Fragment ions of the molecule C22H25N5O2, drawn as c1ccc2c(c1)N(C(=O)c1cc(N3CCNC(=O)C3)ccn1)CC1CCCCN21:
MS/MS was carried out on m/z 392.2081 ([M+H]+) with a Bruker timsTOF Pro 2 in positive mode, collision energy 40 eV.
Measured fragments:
m/z | 132.069 | 176.082 | 178.095 | 186.116 | 187.124 | 188.131 | 194.093 | 204.077 | 206.093 | 215.117 | 293.141 | 374.198 | 392.209
rel. int. | 3 | 71 | 3 | 3 | 24 | 100 | 2 | 3 | 4 | 2 | 2 | 17 | 31
Collision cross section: 193.2
